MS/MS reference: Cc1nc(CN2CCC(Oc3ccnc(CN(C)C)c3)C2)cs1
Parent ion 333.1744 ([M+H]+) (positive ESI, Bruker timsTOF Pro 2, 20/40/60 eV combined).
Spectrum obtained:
70.9953 <6>
112.0223 <55> "C5H6NS+"
153.1032 <6> "C8H13N2O+"
181.0807 <100> "C9H13N2S+"
333.1753 <9> "C17H25N4OS+"
